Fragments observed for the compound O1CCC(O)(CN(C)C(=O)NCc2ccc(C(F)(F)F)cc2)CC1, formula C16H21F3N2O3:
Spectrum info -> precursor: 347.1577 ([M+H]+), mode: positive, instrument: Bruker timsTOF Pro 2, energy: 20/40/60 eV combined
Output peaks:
1) (67.0552 3)
2) (77.0394 3)
3) (79.0551 5)
4) (82.0657 5)
5) (94.0657 4)
6) (95.0734 4)
7) (97.0653 35)
8) (98.0970 6)
9) (108.0812 2)
10) (109.0456 4)
11) (110.0970 16)
12) (128.1075 53)
13) (146.1181 3)
14) (159.0424 16)
15) (299.1373 7)
16) (329.1477 100)
17) (347.1583 3)
